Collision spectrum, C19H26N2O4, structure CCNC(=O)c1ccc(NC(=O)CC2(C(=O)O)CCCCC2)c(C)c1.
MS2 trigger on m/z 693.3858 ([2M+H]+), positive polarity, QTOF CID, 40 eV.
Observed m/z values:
- high [over 30%]: 347.197 [C19H27N2O4+]
- mid [5 to 30%]: 301.193 [C18H25N2O2+] 329.186 [C19H25N2O3+]
- low [up to 5%]: 134.062
